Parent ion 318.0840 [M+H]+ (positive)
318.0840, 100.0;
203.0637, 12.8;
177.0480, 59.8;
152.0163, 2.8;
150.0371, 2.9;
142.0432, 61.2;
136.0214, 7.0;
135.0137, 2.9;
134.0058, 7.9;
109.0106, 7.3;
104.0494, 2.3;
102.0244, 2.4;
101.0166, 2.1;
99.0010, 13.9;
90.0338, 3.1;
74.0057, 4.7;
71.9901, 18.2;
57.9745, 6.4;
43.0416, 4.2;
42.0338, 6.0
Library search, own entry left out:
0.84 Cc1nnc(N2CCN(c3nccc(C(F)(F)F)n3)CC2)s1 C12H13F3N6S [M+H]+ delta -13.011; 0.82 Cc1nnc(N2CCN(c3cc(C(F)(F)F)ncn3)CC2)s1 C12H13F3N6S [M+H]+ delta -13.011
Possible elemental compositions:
C14H15N5S2 (-0.5 ppm), C7H17Cl2N7O3 (-0.8 ppm), C19H9F2N3 (+0.9 ppm), C13H11N5O5 (+2.2 ppm), C9H15F3N3O4P (+4.7 ppm); 30 CHNOPSFCl formulas within 5 ppm
From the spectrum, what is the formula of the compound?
C14H15N5S2
Output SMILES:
Cc1nnc(N2CCN(c3nsc4ccccc34)CC2)s1
Which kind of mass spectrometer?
Orbitrap ID-X, MSn scans merged into one pseudo-MS2
Energy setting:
merged NCE 20/40/45/60
